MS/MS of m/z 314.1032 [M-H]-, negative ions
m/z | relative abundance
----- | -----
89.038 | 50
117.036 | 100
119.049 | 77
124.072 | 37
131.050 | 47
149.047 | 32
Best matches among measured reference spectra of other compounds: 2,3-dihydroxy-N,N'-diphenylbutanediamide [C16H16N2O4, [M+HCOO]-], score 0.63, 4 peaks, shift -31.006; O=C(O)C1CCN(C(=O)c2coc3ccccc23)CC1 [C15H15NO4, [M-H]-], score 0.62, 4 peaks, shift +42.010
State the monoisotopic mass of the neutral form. 315.1107
State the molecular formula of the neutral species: C17H17NO5
Deduce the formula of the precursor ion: C17H16NO5-
Which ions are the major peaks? 131.050 C9H7O-; 119.049 C8H7O-; 117.036 C8H5O-; 89.038 C7H5-
Name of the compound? 5-{[1-(2,3-dihydro-1-benzofuran-2-yl)-N-methylformamido]methyl}-2-methylfuran-3-carboxylic acid
Deduced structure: Cc1oc(CN(C)C(=O)C2Cc3ccccc3O2)cc1C(=O)O
Instrument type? Bruker timsTOF Pro 2
CE: 60 eV
CCS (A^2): 273.3
